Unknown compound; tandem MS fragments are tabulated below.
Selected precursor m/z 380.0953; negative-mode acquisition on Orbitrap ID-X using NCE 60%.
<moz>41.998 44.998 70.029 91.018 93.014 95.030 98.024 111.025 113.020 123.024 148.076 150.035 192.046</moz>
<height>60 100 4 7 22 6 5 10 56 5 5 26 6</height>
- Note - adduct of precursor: [M+HCOO]-
- Best-fit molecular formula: C17H15F2NO4
- Compound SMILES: CC(O)(CNC(=O)c1ccc(F)cc1F)c1ccc2c(c1)OCO2
